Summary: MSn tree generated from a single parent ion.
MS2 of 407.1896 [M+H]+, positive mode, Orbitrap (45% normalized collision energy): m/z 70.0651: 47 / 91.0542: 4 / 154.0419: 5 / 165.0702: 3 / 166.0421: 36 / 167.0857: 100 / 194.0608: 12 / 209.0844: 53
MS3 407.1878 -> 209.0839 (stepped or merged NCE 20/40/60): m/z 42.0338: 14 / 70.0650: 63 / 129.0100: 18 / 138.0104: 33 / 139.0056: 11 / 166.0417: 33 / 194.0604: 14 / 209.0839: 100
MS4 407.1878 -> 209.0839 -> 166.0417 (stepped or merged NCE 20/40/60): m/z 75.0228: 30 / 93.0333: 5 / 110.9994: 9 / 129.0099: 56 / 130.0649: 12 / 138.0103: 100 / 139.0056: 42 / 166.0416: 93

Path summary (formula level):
C25H28ClN2O+ -(C14H14O)-> C11H14ClN2+ -(C2H5N)-> C9H9ClN+
- Neutral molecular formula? C25H27ClN2O
- Predicted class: Benzene and substituted derivatives / Diphenylmethanes
- Please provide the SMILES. c1(Cl)cccc(N2CCN(CC(O)C(c3ccccc3)c3ccccc3)CC2)c1
